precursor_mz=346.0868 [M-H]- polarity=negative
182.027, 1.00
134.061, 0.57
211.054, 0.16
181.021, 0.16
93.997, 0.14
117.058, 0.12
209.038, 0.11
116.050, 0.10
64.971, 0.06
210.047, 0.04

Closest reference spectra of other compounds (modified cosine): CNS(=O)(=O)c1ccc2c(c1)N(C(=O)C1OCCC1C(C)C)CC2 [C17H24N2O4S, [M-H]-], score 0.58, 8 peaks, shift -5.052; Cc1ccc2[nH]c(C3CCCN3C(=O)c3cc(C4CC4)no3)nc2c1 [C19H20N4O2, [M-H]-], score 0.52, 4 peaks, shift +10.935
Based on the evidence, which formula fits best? C16H17N3O4S
Which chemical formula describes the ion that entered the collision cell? C16H16N3O4S-
Can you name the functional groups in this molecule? aniline nitrogen, nitro, sulfonamide, benzene ring
What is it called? N-methyl-1-[(2-nitrophenyl)methyl]-2,3-dihydro-1H-indole-6-sulfonamide
SMILES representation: CNS(=O)(=O)c1ccc2c(c1)N(Cc1ccccc1[N+](=O)[O-])CC2
Instrument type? Bruker timsTOF Pro 2
Energy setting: 40 eV
Collision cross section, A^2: 182.4
